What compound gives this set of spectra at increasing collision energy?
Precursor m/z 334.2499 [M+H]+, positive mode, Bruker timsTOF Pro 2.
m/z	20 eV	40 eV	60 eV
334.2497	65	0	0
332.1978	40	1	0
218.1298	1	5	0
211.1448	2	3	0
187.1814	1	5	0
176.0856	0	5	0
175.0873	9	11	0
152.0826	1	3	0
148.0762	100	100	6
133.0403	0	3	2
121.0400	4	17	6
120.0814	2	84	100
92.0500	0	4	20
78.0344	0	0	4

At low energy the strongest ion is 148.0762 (C9H10NO+), but at high energy 120.0814 (C8H10N+) outgrows it.
{"fragments": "175.0873 C10H11N2O+, 148.0762 C9H10NO+, 120.0814 C8H10N+, 92.0500 C6H6N+", "formula": "C19H31N3O2", "smiles": "CC(C)(C)C(O)CN1CCN(C(=O)CCCc2ccccn2)CC1", "name": "1-[4-(2-hydroxy-3,3-dimethylbutyl)piperazin-1-yl]-4-(pyridin-2-yl)butan-1-one"}
